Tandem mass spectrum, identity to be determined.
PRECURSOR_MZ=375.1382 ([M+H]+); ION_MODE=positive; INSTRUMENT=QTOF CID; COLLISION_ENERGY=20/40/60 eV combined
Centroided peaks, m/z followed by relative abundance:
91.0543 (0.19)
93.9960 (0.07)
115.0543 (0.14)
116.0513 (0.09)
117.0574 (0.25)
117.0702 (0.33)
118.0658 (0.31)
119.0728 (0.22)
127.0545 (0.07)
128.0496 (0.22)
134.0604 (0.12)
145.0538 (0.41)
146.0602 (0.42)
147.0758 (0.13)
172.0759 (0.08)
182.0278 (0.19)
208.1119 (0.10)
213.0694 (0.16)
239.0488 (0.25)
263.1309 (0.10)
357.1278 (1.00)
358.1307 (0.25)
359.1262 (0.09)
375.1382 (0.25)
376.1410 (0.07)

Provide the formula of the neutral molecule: C19H22N2O4S
Propose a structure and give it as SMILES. CNS(=O)(=O)c1ccc2c(c1)CCN2C(=O)CC(O)Cc1ccccc1
